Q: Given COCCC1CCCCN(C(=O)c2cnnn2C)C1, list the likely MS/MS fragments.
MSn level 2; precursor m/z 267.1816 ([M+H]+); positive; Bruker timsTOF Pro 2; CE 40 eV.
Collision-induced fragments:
# Tall
124.1124 152.1074 110.0967 81.0699 79.0547
# Medium
95.0859 84.0814 109.1016 96.0811 82.0650 110.0349 107.0855 138.1272 82.0288 126.1267 77.0384 98.0984 94.0650 150.1294 84.0445
